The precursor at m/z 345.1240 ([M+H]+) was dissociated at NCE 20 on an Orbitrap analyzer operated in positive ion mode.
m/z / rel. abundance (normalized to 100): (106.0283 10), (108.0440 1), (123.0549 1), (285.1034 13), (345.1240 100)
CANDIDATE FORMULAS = C18H17FN2O4 (-1.5 ppm), C13H17F5N2O3 (+2.3 ppm), C14H26Cl2O5 (+2.9 ppm); 43 CHNOPSFCl formulas within 5 ppm
FORMULA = C18H17FN2O4
FRAGMENTS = 285.1034 C16H14FN2O2+, 106.0283 C6H4NO+
SMILES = COC(=O)C1CC(Oc2ccccc2F)CN1C(=O)c1cccnc1
